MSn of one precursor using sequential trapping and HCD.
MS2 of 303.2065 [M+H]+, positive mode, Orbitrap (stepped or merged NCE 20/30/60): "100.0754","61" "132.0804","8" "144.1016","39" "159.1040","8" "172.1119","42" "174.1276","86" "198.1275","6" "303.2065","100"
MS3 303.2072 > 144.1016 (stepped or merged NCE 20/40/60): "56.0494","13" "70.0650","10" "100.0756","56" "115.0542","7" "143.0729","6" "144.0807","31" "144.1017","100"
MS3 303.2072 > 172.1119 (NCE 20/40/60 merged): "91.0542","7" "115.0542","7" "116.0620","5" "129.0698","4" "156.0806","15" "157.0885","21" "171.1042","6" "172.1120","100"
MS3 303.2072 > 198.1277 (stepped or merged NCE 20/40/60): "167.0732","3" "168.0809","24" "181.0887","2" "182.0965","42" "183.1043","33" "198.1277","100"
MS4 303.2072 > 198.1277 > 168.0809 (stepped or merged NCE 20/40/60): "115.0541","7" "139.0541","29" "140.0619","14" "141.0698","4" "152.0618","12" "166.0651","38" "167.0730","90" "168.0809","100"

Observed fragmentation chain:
C18H27N2O2+ -(C11H13N)-> C7H14NO2+
C18H27N2O2+ -(C6H13NO2)-> C12H14N+
C18H27N2O2+ -(C4H11NO2)-> C14H16N+ -(C2H6)-> C12H10N+
What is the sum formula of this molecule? C18H26N2O2
Structural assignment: Cc1ccc2c(c1)c(C)c(C)n2CC(O)CN1CCOCC1
